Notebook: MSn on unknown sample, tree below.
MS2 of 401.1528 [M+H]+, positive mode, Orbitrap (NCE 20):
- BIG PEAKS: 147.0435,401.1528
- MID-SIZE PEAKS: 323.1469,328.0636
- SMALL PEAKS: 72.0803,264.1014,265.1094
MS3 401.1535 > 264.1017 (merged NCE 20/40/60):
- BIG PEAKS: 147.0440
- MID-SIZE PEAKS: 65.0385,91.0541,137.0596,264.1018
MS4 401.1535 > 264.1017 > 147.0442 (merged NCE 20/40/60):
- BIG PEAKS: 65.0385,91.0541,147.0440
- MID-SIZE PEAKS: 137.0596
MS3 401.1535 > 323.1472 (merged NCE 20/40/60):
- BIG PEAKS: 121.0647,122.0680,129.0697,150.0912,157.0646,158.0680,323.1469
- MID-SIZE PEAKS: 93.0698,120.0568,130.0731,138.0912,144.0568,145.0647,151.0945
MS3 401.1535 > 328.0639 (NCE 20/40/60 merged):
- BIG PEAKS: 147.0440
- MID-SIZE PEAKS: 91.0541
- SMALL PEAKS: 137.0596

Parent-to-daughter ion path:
C21H25N2O4S+ -(C4H11NO2S)-> C17H14NO2+ -(C8H7N)-> C9H7O2+
C21H25N2O4S+ -(C4H11N)-> C17H14NO4S+
{"formula": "C21H24N2O4S", "smiles": "C1COc2ccc(C(=O)N3CCc4cc(S(=O)(=O)N(CC)CC)ccc43)cc21"}
